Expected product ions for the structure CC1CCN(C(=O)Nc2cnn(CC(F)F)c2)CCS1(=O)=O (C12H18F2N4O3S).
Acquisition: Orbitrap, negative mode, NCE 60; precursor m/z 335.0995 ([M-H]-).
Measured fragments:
peak_mz = [41.9983, 63.9623, 64.9702, 90.9860]
abundance = [0.023, 1.000, 0.084, 0.050]
assignment = ["CNO-", "O2S-", "HO2S-", "C2H3O2S-"]
